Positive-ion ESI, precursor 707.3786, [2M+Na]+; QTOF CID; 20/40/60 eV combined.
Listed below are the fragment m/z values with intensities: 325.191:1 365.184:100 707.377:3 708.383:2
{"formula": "C20H26N2O3", "smiles": "CCn1cc(C(=O)N2CCCC2C2COCCC2O)c2ccccc21", "name": "3-[1-(1-ethyl-1H-indole-3-carbonyl)pyrrolidin-2-yl]oxan-4-ol"}
